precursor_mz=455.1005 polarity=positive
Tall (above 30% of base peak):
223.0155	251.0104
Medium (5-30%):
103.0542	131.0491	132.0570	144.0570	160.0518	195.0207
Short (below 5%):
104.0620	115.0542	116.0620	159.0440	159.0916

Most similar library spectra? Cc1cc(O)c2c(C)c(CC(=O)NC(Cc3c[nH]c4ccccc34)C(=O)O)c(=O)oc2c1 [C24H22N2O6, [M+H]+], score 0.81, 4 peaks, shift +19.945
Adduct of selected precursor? [M+H]+
What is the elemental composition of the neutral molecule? C23H19ClN2O6
Any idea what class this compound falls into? Organic acids and derivatives / Carboxylic acids and derivatives
Give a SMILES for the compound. Cc1c(CC(=O)NC(Cc2c[nH]c3ccccc23)C(=O)O)c(=O)oc2cc(O)c(Cl)cc12
Instrument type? Orbitrap ID-X, MSn scans merged into one pseudo-MS2
Collision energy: NCE 15/20/40/60 merged
